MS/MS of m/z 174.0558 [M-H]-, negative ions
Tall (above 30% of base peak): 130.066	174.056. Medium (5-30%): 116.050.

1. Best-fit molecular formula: C10H9NO2
2. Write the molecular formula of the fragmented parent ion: C10H8NO2-
3. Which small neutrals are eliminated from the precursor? CO2 (carbon dioxide) to 130.066
4. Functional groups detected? carboxylic acid; benzene ring; indole
5. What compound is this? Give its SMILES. C(=O)(O)Cn1ccc2ccccc21
6. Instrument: Orbitrap ID-X
7. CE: NCE 15/20/60 merged
